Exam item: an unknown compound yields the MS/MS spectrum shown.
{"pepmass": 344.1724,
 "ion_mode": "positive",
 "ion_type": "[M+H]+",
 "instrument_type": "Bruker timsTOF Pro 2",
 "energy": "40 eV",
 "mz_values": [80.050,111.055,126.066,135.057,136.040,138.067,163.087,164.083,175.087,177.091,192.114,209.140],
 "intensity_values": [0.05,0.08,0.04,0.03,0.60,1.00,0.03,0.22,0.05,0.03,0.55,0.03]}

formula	C17H21N5O3
rdbe	10
smiles	Cc1ccnc(O)c1C(=O)NC1CCN(c2nccn(C)c2=O)CC1
